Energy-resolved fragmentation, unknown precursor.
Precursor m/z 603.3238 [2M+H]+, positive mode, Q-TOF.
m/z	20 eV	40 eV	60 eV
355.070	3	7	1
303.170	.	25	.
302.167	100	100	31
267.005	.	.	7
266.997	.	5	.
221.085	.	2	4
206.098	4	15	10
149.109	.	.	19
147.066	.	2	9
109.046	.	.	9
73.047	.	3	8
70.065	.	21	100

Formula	C17H20FN3O
Smiles	Cc1n[nH]c(C)c1C1CCCN1C(=O)Cc1cccc(F)c1
